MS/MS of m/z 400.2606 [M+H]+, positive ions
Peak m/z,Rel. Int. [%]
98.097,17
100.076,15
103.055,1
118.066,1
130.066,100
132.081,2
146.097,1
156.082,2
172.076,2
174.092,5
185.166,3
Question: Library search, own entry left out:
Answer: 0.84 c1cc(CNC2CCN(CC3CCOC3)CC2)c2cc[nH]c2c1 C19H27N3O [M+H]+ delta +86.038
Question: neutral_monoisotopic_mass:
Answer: 399.2522
Question: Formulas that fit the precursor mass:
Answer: C15H35ClFN7O2 (+2.1 ppm), C23H33N3O3 (+2.8 ppm), C19H39ClFNO4 (-4.6 ppm), C12H33N9O6 (-5.2 ppm), C20H34F5NO (-6.8 ppm); 44 CHNOPSFCl formulas within 10 ppm
Question: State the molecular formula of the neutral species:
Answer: C23H33N3O3
Question: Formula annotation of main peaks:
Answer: 130.066 C9H8N+, 100.076 C5H10NO+, 98.097 C6H12N+
Question: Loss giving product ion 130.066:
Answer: C14H26N2O3
Question: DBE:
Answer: 9
Question: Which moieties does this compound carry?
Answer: amide; tertiary amine; benzene ring; piperidine; morpholine
Question: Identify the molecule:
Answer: 3-(1-acetyl-2,3-dihydro-1H-indol-3-yl)-1-{3-[(morpholin-4-yl)methyl]piperidin-1-yl}propan-1-one
Question: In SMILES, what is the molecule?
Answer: CC(=O)N1CC(CCC(=O)N2CCCC(CN3CCOCC3)C2)c2ccccc21
Question: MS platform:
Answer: Bruker timsTOF Pro 2
Question: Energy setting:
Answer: 60 eV
Question: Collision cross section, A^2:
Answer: 186.2
